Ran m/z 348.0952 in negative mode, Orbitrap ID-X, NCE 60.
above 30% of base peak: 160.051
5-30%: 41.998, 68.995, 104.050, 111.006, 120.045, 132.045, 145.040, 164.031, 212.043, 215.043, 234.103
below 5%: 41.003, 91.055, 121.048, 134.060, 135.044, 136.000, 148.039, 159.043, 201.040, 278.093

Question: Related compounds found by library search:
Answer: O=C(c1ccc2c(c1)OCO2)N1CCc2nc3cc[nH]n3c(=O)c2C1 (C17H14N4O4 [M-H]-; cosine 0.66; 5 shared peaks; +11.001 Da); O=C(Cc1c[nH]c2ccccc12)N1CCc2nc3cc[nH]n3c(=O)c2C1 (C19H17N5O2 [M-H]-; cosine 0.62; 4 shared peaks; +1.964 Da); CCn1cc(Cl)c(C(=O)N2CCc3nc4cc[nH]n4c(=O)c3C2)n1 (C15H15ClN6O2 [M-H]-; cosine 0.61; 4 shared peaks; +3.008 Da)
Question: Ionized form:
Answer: [M-H]-
Question: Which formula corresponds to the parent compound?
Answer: C17H14F3N3O2
Question: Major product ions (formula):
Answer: 160.051 C8H6N3O-; 145.040 C8H5N2O-; 68.995 CF3-
Question: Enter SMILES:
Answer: Cc1cccc(C(=O)N2N=C(c3ccncc3)CC2(O)C(F)(F)F)c1
